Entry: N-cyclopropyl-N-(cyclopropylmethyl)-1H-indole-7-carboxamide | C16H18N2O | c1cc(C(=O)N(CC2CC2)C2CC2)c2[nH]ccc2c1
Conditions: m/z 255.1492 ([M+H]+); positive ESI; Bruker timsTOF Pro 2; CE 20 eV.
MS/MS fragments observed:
+++ >30%: 144.045 [C9H6NO+] 255.150 [C16H19N2O+]
++ 5-30%: 158.097 198.092 [C13H12NO+]
+ <5%: 116.050 [C8H6N+] 130.066 184.076 [C12H10NO+]
CCS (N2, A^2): 157.4
